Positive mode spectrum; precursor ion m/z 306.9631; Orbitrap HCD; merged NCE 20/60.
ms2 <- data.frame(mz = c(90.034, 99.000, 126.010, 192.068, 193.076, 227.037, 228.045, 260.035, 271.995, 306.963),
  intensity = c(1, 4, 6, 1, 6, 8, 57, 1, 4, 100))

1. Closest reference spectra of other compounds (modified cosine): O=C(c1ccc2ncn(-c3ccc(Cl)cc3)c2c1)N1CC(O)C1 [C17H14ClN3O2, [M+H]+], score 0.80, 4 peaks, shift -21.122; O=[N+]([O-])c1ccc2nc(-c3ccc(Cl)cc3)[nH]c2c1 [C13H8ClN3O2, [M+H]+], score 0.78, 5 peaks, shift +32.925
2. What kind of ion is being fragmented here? [M+H]+
3. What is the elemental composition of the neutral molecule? C13H8BrClN2
4. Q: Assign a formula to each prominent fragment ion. 228.045 C13H9ClN2+, 227.037 C13H8ClN2+, 193.076 C13H9N2+
5. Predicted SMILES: Clc1ccc2nc(-c3cccc(Br)c3)[nH]c2c1
